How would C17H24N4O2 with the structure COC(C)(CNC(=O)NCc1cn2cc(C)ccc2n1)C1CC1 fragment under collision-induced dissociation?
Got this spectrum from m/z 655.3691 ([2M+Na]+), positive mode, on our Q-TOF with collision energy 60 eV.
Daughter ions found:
152.105:2 <C7H15NNaO+> | 184.086:20 | 210.065:59 <C10H9N3NaO+> | 307.153:4 <C16H20N4NaO+> | 339.180:100 <C17H24N4NaO2+>
